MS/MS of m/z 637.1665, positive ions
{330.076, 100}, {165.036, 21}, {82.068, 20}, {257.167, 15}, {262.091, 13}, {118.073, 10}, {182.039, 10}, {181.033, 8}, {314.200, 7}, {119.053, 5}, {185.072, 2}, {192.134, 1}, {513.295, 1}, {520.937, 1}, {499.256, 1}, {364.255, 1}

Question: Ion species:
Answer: [2M+Na]+
Question: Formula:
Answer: C15H17NO4S
Question: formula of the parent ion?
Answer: C30H34N2NaO8S2+
Question: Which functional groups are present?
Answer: carboxylic acid, sulfonamide, benzene ring, alkyne
Question: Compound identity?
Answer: (2S)-2-(2,3-dihydro-1H-indene-5-sulfonamido)hex-5-ynoic acid
Question: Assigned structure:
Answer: C#CCCC(NS(=O)(=O)c1ccc2c(c1)CCC2)C(=O)O
Question: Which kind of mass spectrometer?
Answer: Bruker timsTOF Pro 2
Question: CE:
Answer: 60 eV
Question: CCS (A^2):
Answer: 251.6
